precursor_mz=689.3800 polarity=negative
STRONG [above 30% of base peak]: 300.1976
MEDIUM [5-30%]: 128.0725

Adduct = [2M-H]-
Formula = C20H27NO4
Smiles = CC1(C)CCc2ccccc2C(NC(=O)C2(C(=O)O)CCOCC2)C1
Instrument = Bruker timsTOF Pro 2
Collision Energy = 60 eV
Ccs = 261.3
